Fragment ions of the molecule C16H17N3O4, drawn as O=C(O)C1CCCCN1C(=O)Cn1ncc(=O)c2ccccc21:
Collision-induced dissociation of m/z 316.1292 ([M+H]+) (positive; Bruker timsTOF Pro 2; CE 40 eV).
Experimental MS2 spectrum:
strong (>30%): 84.0812 112.0760 132.0448 147.0557 159.0558
medium (5-30%): 82.0658 104.0495 114.0919 126.0921 128.0710 142.0868 187.0509 205.0613 316.1288
weak (<5%): 84.0447 92.0498 133.0770 161.0710 170.0824 270.1246
